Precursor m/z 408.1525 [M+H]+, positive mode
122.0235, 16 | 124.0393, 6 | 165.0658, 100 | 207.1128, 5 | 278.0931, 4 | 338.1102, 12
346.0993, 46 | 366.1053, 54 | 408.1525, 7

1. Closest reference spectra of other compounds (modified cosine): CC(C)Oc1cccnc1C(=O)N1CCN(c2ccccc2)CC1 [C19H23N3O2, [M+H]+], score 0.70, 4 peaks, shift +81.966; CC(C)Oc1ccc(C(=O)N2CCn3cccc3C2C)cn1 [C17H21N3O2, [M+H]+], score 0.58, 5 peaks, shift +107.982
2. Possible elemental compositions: C26H21N3S (-1.0 ppm), C20H20F3N3O3 (-1.1 ppm), C15H29ClF3N3S2 (+2.1 ppm), C16H29Cl2F2NO4 (+2.6 ppm); 75 CHNOPSFCl formulas within 5 ppm
3. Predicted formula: C20H20F3N3O3
4. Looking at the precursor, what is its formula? C20H21F3N3O3+
5. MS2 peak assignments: 346.0993 C17H14F2N3O3+; 165.0658 C8H9N2O2+; 122.0235 C6H4NO2+
6. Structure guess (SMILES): CC(C)Oc1cncc(C(=O)N2CCNC(=O)C2c2ccc(C(F)(F)F)cc2)c1
7. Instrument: Orbitrap ID-X
8. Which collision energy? NCE 30%
